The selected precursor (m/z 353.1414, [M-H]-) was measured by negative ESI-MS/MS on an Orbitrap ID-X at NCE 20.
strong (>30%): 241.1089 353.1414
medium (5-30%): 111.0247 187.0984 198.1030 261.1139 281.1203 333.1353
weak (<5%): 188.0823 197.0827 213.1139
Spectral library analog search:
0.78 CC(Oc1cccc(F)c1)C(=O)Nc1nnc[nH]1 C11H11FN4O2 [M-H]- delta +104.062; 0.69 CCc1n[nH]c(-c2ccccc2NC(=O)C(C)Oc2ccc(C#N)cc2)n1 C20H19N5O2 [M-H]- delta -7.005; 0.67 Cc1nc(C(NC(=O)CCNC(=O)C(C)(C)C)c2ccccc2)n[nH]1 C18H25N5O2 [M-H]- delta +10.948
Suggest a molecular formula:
C19H19FN4O2
What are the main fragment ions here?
333.1353 C19H17N4O2-, 241.1089 C13H13N4O-, 111.0247 C6H4FO-
Identify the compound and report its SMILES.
CCc1nc(-c2ccccc2NC(=O)C(C)Oc2ccccc2F)n[nH]1
